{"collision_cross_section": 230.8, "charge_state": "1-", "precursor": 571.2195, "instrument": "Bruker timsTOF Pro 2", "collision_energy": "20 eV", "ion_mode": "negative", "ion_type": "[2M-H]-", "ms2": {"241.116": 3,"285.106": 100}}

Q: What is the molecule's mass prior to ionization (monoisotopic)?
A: 286.1129
Q: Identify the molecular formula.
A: C13H16F2N2O3
Q: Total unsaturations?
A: 6
Q: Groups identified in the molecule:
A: carboxylic acid, amide, pyridine
Q: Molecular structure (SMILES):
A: c1cc(C(=O)NC(C(=O)O)C(C)(C)C)cnc1C(F)F
